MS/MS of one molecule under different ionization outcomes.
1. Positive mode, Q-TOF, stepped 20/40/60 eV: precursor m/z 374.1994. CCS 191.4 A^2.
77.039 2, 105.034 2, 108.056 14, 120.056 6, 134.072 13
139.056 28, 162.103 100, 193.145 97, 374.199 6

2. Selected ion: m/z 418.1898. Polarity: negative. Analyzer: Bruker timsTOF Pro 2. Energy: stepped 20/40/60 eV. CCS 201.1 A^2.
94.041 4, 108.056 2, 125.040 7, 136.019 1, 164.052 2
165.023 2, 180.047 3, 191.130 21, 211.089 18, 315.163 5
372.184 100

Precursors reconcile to 373.1921 from 374.1994 as [M+H]+, 373.1916 from 418.1898 as [M+HCOO]-.
{"formula": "C19H24FN5O2", "fragments": "from the [M+HCOO]- precursor, 372.184 C19H23FN5O2-, 211.089 C10H12FN2O2-, 191.130 C10H15N4-, 125.040 C7H6FO-, 94.041 C4H4N3-", "smiles": "COc1ccc(CNC(=O)N(C)C2CCCN(c3cccnn3)C2)cc1F", "name": "3-[(3-fluoro-4-methoxyphenyl)methyl]-1-methyl-1-[1-(pyridazin-3-yl)piperidin-3-yl]urea"}
